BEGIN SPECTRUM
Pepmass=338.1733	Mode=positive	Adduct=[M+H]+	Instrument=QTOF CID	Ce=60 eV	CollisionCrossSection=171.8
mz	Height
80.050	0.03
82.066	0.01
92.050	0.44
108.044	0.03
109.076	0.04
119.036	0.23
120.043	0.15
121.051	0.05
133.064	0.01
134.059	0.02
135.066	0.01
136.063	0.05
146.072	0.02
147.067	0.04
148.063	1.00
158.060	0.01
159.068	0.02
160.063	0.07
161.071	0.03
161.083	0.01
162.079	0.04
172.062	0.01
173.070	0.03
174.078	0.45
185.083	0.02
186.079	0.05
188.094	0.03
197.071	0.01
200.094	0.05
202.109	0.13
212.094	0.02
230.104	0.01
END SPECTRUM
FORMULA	C17H19N7O
SMILES	O=C(NCc1cccnc1)C1CCN(c2ncnc3[nH]ncc23)CC1
